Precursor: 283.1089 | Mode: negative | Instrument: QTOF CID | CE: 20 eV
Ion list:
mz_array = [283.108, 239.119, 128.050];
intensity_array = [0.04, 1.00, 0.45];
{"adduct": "[M-H]-", "neutral_mass": "284.1161", "candidate_formulas": "C16H16N2O3 (+0.3 ppm), C9H16N8OS (-2.1 ppm), C9H13FN8O2 (+5.7 ppm), C16H19ClF2 (+6.5 ppm), C14H15F3N2O (+8.9 ppm); 32 CHNOPSFCl formulas within 10 ppm", "formula": "C16H16N2O3", "precursor_ion": "C16H15N2O3-", "fragments": "239.119 C15H15N2O-, 128.050 C9H6N-", "name": "2-[1-(isoquinoline-4-carbonyl)pyrrolidin-2-yl]acetic acid", "smiles": "O=C(O)CC1CCCN1C(=O)c1cncc2ccccc12"}
